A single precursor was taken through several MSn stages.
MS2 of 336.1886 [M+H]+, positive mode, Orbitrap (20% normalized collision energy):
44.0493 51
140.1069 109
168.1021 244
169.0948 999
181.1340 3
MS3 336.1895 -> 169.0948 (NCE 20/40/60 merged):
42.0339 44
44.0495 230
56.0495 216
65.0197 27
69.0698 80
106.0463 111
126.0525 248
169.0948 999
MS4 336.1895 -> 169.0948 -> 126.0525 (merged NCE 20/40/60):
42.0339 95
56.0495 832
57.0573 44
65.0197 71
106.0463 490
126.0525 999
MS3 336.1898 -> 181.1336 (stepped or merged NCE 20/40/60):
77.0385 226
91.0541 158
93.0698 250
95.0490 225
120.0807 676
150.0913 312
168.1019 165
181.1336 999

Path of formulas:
C15H25F3N3O2+ -(C9H13NO2)-> C6H12F3N2+ -(C2H5N)-> C4H7F3N+
C15H25F3N3O2+ -(C5H8F3NO)-> C10H17N2O+
Formula: C15H24F3N3O2
Smiles: CC(NC(=O)C1CCCC1)C(=O)N1CCN(CC(F)(F)F)CC1
Name: N-{1-oxo-1-[4-(2,2,2-trifluoroethyl)piperazin-1-yl]propan-2-yl}cyclopentanecarboxamide
